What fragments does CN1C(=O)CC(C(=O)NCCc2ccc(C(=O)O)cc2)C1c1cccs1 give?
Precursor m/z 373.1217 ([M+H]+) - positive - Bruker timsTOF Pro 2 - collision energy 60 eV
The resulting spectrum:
| m/z | rel. int. | ion |
|---|---|---|
| 131.050 | 80 | C9H7O+ |
| 126.037 | 22 | C6H8NS+ |
| 123.027 | 79 | C7H7S+ |
| 121.011 | 12 | C7H5S+ |
| 105.070 | 16 | C8H9+ |
| 103.054 | 100 | C8H7+ |
| 79.054 | 15 | C6H7+ |
| 77.039 | 38 | C6H5+ |
